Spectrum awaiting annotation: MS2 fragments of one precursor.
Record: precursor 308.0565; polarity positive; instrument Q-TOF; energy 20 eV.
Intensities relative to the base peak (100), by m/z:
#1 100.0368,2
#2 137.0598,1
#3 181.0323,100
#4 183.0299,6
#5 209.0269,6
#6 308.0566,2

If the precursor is [M+H]+, then M = 308.0565 - 1.0073 = 307.0492 Da.
The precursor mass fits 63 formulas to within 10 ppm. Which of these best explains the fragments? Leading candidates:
C10H6F5N5O -0.1 ppm, 100%
C12H12F3NO3S +0.7 ppm, 100%
C10H9N7O3S +1.5 ppm, 100%
Spectrum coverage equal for C12H12F3NO3S and C10H6F5N5O. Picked C12H12F3NO3S, +0.7 ppm, RDBE 6.
Breaking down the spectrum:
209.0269 C10H9O3S+, loss of C2H4F3N
181.0323 C9H9O2S+, loss of C3H4F3NO
Structural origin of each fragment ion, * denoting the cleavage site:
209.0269 *C(=O)CSc1ccc2c(c1)OCCO2
181.0323 *CSc1ccc2c(c1)OCCO2
Candidate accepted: O=C(CSc1ccc2c(c1)OCCO2)NCC(F)(F)F, C12H12F3NO3S.
